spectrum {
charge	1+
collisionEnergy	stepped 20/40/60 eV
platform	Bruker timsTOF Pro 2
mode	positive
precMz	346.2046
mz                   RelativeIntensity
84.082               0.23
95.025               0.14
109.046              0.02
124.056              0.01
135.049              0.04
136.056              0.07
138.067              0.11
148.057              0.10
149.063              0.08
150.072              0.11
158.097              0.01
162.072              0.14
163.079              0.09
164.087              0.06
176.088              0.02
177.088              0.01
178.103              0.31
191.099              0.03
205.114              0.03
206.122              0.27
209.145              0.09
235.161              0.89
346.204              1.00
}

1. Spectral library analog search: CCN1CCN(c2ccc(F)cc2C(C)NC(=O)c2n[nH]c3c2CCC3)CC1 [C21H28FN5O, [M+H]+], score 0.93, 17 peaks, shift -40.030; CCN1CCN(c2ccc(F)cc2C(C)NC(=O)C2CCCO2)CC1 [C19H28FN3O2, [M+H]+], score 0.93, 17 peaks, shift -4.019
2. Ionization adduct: [M+H]+
3. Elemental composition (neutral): C18H24FN5O
4. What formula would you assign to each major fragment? 235.161 C14H20FN2+; 206.122 C12H15FN2+; 178.103 C11H13FN+; 95.025 C4H3N2O+; 84.082 C5H10N+
5. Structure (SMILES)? CCN1CCN(c2ccc(F)cc2C(C)NC(=O)c2cc[nH]n2)CC1
